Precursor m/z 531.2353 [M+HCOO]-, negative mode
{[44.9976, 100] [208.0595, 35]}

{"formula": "C26H34N2O7", "smiles": "COc1cc(CNC(=O)C2(C)CCN(C(=O)c3cc(OC)c(OC)c(OC)c3)CC2)cc(OC)c1", "name": "N-[(3,5-DIMETHOXYPHENYL)METHYL]-4-METHYL-1-(3,4,5-TRIMETHOXYBENZOYL)PIPERIDINE-4-CARBOXAMIDE", "instrument": "Orbitrap ID-X", "collision_energy": "60% (normalized)"}
